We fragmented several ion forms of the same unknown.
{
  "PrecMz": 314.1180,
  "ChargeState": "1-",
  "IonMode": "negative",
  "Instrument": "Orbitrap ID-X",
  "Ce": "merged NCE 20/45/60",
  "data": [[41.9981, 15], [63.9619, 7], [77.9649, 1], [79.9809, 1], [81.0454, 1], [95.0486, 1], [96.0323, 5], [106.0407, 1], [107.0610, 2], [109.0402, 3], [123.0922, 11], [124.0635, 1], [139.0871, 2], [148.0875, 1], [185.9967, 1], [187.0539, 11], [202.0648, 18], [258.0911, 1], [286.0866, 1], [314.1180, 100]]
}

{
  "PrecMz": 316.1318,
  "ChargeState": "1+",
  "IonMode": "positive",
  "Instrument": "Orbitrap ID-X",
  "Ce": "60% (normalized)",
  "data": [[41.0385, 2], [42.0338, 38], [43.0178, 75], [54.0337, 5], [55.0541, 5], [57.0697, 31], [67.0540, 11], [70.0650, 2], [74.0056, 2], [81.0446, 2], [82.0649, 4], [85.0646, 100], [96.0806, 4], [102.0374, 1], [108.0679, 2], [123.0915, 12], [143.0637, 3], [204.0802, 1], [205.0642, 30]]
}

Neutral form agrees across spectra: 315.1253 from 314.1180 as [M-H]-; 315.1245 from 316.1318 as [M+H]+.
formula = C13H21N3O4S
fragments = from the [M-H]- precursor, 202.0648 C7H12N3O2S-; 187.0539 C7H11N2O2S-; 123.0922 C7H11N2-; 63.9619 O2S-; 41.9981 CNO-
smiles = O=S(=O)(NC(=O)C1OCCC1C)c1cn(C)c(C(C)C)n1
